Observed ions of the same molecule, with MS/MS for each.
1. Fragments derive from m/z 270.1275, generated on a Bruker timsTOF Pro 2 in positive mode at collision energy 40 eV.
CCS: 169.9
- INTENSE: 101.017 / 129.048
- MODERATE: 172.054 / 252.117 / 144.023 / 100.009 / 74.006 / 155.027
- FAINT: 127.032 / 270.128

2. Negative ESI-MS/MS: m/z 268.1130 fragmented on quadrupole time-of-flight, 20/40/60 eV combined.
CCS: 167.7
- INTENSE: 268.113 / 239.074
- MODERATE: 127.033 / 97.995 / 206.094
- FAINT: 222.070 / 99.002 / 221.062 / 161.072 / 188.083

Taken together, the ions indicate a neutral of 269.1202 from 270.1275 as [M+H]+; 269.1203 from 268.1130 as [M-H]-.
{"formula": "C12H19N3O2S", "fragments": "from the [M+H]+ precursor, 252.117 C12H18N3OS+, 172.054 C6H10N3OS+, 144.023 C4H6N3OS+, 129.048 C5H9N2S+, 101.017 C3H5N2S+", "name": "2-(ethylamino)-N-[(1R,2R)-2-hydroxycyclohexyl]-1,3-thiazole-5-carboxamide", "smiles": "C1CCCC(O)C1NC(=O)c1cnc(NCC)s1"}
